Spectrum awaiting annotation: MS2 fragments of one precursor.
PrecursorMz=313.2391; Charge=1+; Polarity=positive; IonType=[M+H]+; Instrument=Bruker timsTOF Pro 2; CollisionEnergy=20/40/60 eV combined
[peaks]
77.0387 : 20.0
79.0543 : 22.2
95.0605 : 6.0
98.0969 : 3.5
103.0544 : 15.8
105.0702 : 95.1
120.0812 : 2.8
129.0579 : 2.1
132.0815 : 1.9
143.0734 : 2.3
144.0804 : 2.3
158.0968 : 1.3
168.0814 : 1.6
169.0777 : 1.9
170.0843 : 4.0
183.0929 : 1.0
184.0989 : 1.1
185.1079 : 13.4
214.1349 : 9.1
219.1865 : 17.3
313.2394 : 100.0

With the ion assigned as [M+H]+, the free molecule has mass 313.2391 - 1.0073 = 312.2318.
Within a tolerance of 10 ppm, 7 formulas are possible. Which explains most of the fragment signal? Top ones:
C19H28N4 +1.4 ppm, 98%
C16H29FN4O -2.3 ppm, 77%
C16H32N4S -9.4 ppm, 74%
Assigned: C19H28N4; ppm error +1.4; rings + double bonds 8.
Here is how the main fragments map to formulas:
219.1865 C14H23N2+, loss of C5H6N2
214.1349 C13H16N3+, loss of C6H13N
185.1079 C12H13N2+, loss of C7H16N2
105.0702 C8H9+, loss of C11H20N4
103.0544 C8H7+, loss of C11H22N4
79.0543 C6H7+, loss of C13H22N4
77.0387 C6H5+, loss of C13H24N4; phenyl
Annotated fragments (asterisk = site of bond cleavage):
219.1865 *NCc1cccc(CN2CCC(C)CC2)c1
214.1349 *Cc1cccc(CNCc2c[nH]nc2C)c1
105.0702 *Cc1cccc(C*)c1
103.0544 *Cc1cccc(C*)c1
Conclusion: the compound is Cc1n[nH]cc1CNCc1cccc(CN2CCC(C)CC2)c1, formula C19H28N4.
